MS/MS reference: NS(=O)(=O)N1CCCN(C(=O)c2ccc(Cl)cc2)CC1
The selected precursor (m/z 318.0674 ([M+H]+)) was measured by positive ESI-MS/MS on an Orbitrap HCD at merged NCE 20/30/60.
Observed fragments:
mass | 138.995 | 239.095 | 139.006 | 129.011 | 196.053 | 101.107 | 318.067 | 111.000
relative abundance | 999 | 612 | 227 | 187 | 125 | 51 | 44 | 26
